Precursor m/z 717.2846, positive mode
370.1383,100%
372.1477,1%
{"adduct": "[2M+Na]+", "formula": "C17H21N3O5", "fragments": "370.1383 C17H21N3NaO5+", "instrument": "Bruker timsTOF Pro 2", "collision_energy": "20 eV", "ccs": "248.5"}
